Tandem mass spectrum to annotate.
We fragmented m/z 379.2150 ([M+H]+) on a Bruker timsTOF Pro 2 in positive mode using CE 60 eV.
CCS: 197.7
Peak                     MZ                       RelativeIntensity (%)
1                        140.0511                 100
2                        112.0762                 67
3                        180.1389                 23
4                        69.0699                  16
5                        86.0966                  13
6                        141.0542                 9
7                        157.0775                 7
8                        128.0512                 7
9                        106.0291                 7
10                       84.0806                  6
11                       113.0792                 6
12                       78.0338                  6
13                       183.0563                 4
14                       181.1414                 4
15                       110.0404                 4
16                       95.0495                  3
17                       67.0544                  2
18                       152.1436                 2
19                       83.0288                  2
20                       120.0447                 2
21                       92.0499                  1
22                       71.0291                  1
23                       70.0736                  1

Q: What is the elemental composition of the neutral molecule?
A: C19H27FN4O3
Q: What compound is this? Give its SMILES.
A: COc1ccnc(CNC(=O)NC2CCC(C(=O)N3CCCCC3)C2)c1F
